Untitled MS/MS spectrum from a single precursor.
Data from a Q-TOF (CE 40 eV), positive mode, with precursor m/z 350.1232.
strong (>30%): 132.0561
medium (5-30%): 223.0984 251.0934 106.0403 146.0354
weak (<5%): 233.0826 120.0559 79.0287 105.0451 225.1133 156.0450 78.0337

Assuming [M+H]+, what neutral mass results? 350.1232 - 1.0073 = 349.1159 Da.
76 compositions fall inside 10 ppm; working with C16H14F3N5O (+2.5 ppm; RDBE 11).
Can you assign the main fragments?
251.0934 C14H11N4O+, loss of C2H4F3N
233.0826 C14H9N4+, loss of C2H6F3NO
223.0984 C13H11N4+, loss of C3H4F3NO
132.0561 C7H6N3+, loss of C9H9F3N2O
120.0559 C6H6N3+, loss of C10H9F3N2O
Each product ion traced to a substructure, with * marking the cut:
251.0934 *C(=O)c1ccccc1NCc1cn2cccnc2n1
223.0984 *c1ccccc1NCc1cn2cccnc2n1
132.0561 *Cc1cn2cccnc2n1
120.0559 *c1cn2cccnc2n1
This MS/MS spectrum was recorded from FC(F)(F)CNC(=O)c1ccccc1NCc1cn2cccnc2n1, which has the formula C16H14F3N5O.
